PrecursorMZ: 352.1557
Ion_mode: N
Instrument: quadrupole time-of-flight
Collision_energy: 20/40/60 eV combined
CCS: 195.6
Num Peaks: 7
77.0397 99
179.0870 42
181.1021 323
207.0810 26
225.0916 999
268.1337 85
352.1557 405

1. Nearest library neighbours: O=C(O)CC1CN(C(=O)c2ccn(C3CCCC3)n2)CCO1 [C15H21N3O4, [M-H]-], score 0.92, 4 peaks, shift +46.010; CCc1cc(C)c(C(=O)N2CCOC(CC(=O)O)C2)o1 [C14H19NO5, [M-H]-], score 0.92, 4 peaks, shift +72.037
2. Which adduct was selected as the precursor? [M-H]-
3. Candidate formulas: C21H23NO4 (+0.8 ppm), C11H24FN7O3S (-4.4 ppm), C16H32ClNOS2 (+4.5 ppm), C12H28N5O3PS (-5.9 ppm); 49 CHNOPSFCl formulas within 10 ppm
4. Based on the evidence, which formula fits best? C21H23NO4
5. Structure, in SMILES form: O=C(O)CC1CN(C(=O)c2ccccc2CCc2ccccc2)CCO1
6. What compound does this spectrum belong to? 2-{4-[2-(2-phenylethyl)benzoyl]morpholin-2-yl}acetic acid
